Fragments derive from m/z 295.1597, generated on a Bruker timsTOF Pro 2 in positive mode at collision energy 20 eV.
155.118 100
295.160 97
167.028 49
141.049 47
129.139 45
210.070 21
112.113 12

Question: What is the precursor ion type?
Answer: [M+H]+
Question: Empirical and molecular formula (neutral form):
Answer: C14H22N4OS
Question: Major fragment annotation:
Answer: 210.070 C9H12N3OS+, 167.028 C7H7N2OS+, 155.118 C8H15N2O+, 141.049 C6H9N2S+, 129.139 C7H17N2+, 112.113 C7H14N+
Question: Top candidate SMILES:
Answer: CSc1ccc(NC(=O)NCCN2CCCCC2)nc1
Question: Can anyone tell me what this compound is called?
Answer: 3-[5-(methylsulfanyl)pyridin-2-yl]-1-[2-(piperidin-1-yl)ethyl]urea
